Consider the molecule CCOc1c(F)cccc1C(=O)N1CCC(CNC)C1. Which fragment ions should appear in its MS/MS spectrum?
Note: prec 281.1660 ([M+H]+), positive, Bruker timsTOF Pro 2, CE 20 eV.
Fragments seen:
strong (>30%): 167.052 [C9H8FO2+] 281.167 [C15H22FN2O2+]
medium (5-30%): 139.020 [C7H4FO2+] 139.056 [C8H8FO+]
weak (<5%): 149.041 [C9H6FO+]
